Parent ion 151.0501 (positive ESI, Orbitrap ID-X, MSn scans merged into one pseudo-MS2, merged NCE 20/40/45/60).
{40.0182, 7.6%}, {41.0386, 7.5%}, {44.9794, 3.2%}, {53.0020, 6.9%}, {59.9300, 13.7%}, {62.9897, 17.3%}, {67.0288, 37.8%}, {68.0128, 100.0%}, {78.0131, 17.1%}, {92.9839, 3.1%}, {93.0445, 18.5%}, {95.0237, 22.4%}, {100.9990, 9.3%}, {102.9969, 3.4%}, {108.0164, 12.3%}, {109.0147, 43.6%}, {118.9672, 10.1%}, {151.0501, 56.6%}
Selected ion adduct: [M+H-H2O]+. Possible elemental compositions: C7H8N2O3 (-0.6 ppm), C5H10F2N2S (+0.7 ppm). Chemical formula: C7H8N2O3. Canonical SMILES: O=C(O)c1cc2n(n1)CCCO2.
